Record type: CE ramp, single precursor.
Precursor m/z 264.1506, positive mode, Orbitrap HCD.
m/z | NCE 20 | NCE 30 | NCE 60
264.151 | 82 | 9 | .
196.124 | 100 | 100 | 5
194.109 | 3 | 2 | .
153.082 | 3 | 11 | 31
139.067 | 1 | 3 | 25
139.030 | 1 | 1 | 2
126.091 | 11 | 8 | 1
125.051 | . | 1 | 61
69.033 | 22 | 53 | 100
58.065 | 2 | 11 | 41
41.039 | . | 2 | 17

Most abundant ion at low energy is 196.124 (C10H15FN3+); at high energy it is 69.033 (C4H5O+).
Adduct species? [M+H]+. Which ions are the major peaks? 196.124 C10H15FN3+, 153.082 C8H10FN2+, 139.067 C7H8FN2+, 126.091 C7H12NO+, 125.051 C6H6FN2+, 69.033 C4H5O+, 58.065 C3H8N+, 41.039 C3H5+. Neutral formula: C14H18FN3O. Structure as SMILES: O=C(C1CC1)N1CCCN(c2cccc(F)n2)CC1.
